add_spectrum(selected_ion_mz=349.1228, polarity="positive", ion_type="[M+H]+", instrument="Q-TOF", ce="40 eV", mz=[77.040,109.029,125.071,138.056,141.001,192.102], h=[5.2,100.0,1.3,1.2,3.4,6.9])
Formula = C17H20N2O4S
Smiles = c1ccc(S(=O)(=O)NC2CCCN(C(=O)c3ccc(C)o3)C2)cc1
Name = N-[1-(5-methylfuran-2-carbonyl)piperidin-3-yl]benzenesulfonamide
